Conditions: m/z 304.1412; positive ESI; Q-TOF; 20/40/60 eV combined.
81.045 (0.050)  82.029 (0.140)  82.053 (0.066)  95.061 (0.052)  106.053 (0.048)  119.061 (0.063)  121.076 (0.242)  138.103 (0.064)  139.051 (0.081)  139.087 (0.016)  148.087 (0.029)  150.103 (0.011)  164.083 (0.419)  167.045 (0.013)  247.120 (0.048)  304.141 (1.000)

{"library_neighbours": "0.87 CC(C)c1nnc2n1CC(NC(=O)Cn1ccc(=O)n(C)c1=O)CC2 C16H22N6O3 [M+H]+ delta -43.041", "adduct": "[M+H]+", "formula": "C14H17N5O3", "precursor_ion": "C14H18N5O3+", "fragments": "164.083 C8H10N3O+, 139.051 C6H7N2O2+, 121.076 C7H9N2+, 82.053 C4H6N2+, 82.029 C4H4NO+", "smiles": "Cn1c(=O)ccn(CC(=O)NC2CCc3nccn3C2)c1=O", "name": "N-{5H,6H,7H,8H-imidazo[1,2-a]pyridin-6-yl}-2-(3-methyl-2,4-dioxo-1,2,3,4-tetrahydropyrimidin-1-yl)acetamide"}
